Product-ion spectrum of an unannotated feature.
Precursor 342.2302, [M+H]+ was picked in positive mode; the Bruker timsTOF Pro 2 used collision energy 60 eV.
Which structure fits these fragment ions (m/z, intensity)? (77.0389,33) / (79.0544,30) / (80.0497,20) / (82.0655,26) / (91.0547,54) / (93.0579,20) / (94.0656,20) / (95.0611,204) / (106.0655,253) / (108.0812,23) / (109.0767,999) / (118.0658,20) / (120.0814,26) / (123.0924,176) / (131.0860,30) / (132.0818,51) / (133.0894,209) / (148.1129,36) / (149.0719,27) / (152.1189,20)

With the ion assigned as [M+H]+, the free molecule has mass 342.2302 - 1.0073 = 341.2229.
The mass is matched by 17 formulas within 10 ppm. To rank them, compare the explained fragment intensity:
C16H28FN5O2 +0.6 ppm, 100%
C17H32N3O2P -0.9 ppm, 100%
C19H27N5O +4.0 ppm, 100%
C16H31N5OS -5.9 ppm, 100%
C18H32ClN3O -1.4 ppm, 94%
Tie-break: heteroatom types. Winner C19H27N5O (+4.0 ppm, RDBE 9); runner-up C16H28FN5O2 needs more element kinds.
Fragments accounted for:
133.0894 C9H11N+, loss of C10H17N4O
132.0818 C9H10N+, loss of C10H18N4O
123.0924 C7H11N2+, loss of C12H17N3O
109.0767 C6H9N2+, loss of C13H19N3O
106.0655 C7H8N+, loss of C12H20N4O
95.0611 C5H7N2+, loss of C14H21N3O
91.0547 C7H7+, loss of C12H21N5O; benzyl/tropylium
Q: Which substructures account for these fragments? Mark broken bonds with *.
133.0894 *c1cccc(NC(C)C)c1
132.0818 *c1cccc(NC(C)C)c1
91.0547 *Cc1cccc(*)c1
It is 1-methyl-N-({3-[(propan-2-yl)amino]phenyl}methyl)-1H,4H,5H,6H,7H,8H-pyrazolo[4,3-c]azepine-5-carboxamide, C19H27N5O; SMILES string CC(C)Nc1cccc(CNC(=O)N2CCCc3c(cnn3C)C2)c1.
